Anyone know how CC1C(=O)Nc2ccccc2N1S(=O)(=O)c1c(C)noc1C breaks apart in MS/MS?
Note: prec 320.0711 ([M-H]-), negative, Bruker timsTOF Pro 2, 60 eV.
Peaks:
mz,intensity,formula
159.0561,209,C9H7N2O-
131.0607,247,C8H7N2-
130.0518,35,
117.0455,100,C7H5N2-
96.0459,999,C5H6NO-
81.0223,97,C4H3NO-
79.9573,152,O3S-
78.0342,71,C5H4N-
65.9994,708,C3NO-
Ion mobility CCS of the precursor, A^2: 161.9
